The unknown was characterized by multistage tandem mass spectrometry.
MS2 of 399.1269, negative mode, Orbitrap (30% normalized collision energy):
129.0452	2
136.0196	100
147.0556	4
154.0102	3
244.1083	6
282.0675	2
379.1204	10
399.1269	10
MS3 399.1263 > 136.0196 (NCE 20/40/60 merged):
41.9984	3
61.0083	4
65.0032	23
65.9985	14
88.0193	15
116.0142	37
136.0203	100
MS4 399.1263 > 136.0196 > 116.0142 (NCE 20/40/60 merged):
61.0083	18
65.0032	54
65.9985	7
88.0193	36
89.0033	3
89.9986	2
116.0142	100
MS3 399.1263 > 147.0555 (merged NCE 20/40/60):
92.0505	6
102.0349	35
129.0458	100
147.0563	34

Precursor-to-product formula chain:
C20H17F2N4O3- -(C12H10F2N2O2)-> C8H7N2O-
How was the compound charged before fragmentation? [M-H]-. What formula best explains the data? C20H18F2N4O3. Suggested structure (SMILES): O=C(Cn1nc(C(=O)N2CCOCC2)c2ccccc21)Nc1ccc(F)cc1F. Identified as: N-(2,4-DIFLUOROPHENYL)-2-[3-(MORPHOLINE-4-CARBONYL)-1H-INDAZOL-1-YL]ACETAMIDE.
